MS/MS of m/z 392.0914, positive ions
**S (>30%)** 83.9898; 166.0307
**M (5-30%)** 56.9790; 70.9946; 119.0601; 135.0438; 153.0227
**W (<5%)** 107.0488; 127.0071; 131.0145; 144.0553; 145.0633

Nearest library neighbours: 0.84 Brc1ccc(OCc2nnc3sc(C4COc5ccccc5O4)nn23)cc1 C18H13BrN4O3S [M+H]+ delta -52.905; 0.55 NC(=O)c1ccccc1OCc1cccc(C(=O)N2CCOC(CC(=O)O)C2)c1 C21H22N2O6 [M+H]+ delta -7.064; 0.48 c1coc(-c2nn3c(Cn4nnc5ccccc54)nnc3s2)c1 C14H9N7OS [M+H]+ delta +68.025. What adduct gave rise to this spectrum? [M+H]+. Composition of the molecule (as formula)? C18H13N7O2S. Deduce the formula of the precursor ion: C18H14N7O2S+. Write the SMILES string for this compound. c1ccc2c(c1)OCC(c1nn3c(Cn4nnc5ccccc54)nnc3s1)O2. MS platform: Orbitrap ID-X. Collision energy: 60% (normalized).
